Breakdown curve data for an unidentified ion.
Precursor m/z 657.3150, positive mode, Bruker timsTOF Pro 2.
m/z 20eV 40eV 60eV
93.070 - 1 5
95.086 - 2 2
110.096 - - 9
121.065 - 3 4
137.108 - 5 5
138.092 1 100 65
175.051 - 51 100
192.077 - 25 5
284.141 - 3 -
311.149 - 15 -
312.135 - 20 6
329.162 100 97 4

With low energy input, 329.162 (C17H21N4O3+) is the prominent product ion; with high energy input, 175.051 (C9H7N2O2+) is.
Which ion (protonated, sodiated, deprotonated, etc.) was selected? [2M+H]+
Main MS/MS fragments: 329.162 C17H21N4O3+; 312.135 C17H18N3O3+; 192.077 C9H10N3O2+; 175.051 C9H7N2O2+; 138.092 C8H12NO+
Which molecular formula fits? C17H20N4O3
Please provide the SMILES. COc1cccc2c(C(=O)NC3CCC(=O)NC3C3CC3)n[nH]c12
